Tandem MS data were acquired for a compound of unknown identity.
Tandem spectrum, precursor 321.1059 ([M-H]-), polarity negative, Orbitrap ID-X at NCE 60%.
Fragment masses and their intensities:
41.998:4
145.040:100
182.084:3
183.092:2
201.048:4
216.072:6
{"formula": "C19H18N2OS", "smiles": "Cc1cc(C)c(-c2csc(NC(=O)c3ccccc3)n2)c(C)c1", "name": "INH6"}
